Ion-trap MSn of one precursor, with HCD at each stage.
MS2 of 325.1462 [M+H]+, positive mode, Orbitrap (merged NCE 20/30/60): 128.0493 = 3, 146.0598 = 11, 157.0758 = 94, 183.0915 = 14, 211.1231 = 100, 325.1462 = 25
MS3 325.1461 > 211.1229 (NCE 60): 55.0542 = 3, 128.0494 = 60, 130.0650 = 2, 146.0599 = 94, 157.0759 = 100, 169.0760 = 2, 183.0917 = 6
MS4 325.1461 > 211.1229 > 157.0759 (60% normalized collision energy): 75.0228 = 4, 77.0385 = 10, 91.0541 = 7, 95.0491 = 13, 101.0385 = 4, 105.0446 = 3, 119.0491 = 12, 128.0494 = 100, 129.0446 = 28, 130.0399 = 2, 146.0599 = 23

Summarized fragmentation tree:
C18H18FN4O+ -(C4H3FN2O)-> C14H15N2+ -(C4H6)-> C10H9N2+
Q: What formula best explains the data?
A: C18H17FN4O
Q: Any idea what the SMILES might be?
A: Fc1cnc(OC2CCN(c3ccc4ccccc4n3)CC2)nc1
